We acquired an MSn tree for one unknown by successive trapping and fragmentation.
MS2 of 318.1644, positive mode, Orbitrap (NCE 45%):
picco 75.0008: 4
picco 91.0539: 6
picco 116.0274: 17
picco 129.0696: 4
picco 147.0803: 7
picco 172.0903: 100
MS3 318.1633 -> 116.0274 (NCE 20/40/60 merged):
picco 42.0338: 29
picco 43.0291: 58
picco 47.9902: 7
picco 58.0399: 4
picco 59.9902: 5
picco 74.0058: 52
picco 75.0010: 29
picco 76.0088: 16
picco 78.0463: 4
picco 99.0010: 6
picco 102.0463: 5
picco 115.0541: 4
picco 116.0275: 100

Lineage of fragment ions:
C17H24N3OS+ -(C14H18O)-> C3H6N3S+
{"adduct": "[M+H]+", "formula": "C17H23N3OS", "smiles": "CC(C)(C)Cc1nnc(NC(=O)CCCc2ccccc2)s1"}
